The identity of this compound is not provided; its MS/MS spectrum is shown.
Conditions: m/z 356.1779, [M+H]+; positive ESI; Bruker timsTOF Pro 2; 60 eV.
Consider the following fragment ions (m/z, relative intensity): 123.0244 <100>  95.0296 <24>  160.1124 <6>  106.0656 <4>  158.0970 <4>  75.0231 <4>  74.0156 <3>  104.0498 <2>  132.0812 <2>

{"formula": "C20H22FN3O2", "smiles": "O=C(CNC(=O)c1ccccc1F)NCC1CCN(c2ccccc2)C1"}
